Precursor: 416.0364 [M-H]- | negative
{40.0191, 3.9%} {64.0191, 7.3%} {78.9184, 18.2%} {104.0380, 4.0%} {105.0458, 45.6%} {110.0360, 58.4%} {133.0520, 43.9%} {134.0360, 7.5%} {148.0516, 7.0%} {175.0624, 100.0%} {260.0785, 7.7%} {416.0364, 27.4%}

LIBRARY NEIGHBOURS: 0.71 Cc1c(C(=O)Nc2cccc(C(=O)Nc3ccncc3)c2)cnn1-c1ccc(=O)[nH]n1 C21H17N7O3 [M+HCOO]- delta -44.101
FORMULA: C17H16BrN5O3
SMILES: Cc1c(C(=O)NCC(O)c2cccc(Br)c2)cnn1-c1ccc(=O)[nH]n1
INSTRUMENT: Orbitrap ID-X, MSn scans merged into one pseudo-MS2
COLLISION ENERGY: stepped or merged NCE 20/30/40/60
